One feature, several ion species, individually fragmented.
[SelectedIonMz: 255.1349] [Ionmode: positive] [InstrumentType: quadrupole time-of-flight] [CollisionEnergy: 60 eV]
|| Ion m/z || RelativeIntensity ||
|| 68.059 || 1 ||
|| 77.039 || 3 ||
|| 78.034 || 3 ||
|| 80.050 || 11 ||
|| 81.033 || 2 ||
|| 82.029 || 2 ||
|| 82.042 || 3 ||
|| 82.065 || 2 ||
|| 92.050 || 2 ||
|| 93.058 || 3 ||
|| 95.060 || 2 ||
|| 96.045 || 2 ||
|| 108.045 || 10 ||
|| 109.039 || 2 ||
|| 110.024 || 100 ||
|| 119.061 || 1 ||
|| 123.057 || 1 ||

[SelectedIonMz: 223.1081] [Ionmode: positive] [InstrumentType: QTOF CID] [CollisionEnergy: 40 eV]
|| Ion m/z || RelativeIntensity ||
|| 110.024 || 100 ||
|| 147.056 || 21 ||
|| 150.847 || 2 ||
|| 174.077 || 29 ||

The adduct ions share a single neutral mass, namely 254.1276 from 255.1349 as [M+H]+; 254.1270 from 223.1081 as [M+H-CH3OH]+.
{"formula": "C12H18N2O4", "fragments": "from the [M+H]+ precursor, 110.024 C5H4NO2+, 108.045 C6H6NO+, 93.058 C6H7N+, 82.042 C5H6O+, 80.050 C5H6N+", "smiles": "COCC1CC(OC)CN1C(=O)c1cc(C)on1"}
